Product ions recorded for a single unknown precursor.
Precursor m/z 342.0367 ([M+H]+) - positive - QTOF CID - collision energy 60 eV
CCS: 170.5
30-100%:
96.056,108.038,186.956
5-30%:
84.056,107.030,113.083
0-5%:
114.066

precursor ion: C12H14BrFN5O+
formula: C12H13BrFN5O
rdbe: 8
smiles: Cc1n[nH]c(CNC(=O)NCc2ccc(F)cc2Br)n1
